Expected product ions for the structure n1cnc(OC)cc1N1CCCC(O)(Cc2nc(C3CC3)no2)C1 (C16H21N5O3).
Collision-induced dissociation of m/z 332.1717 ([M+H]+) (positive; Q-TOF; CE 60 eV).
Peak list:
208.1092, 100; 136.0515, 61; 137.0599, 41; 149.0719, 34; 138.0669, 34; 123.0562, 20; 164.0824, 17; 193.0853, 17
Collision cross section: 176.2
